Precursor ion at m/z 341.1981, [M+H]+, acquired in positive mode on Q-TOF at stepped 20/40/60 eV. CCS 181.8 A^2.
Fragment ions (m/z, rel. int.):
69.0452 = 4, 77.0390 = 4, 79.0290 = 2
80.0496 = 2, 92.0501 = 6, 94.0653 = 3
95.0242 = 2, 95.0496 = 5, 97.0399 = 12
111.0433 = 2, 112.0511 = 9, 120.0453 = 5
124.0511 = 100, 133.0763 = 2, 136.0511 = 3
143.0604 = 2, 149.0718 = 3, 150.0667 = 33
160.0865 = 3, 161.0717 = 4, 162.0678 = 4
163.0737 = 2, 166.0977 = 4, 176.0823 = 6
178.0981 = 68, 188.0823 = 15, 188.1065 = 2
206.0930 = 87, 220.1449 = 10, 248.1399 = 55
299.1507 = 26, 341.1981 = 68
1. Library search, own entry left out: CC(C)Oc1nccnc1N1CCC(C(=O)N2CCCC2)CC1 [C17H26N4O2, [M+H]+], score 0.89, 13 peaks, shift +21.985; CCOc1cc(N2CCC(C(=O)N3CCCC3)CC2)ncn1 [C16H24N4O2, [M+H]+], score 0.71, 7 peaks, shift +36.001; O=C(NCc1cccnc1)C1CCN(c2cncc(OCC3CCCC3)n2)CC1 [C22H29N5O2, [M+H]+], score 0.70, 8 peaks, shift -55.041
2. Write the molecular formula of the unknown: C19H24N4O2
3. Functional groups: amide; benzene ring; piperidine
4. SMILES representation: CC(C)Oc1nccnc1N1CCC(C(=O)Nc2ccccc2)CC1
5. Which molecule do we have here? N-phenyl-1-[3-(propan-2-yloxy)pyrazin-2-yl]piperidine-4-carboxamide
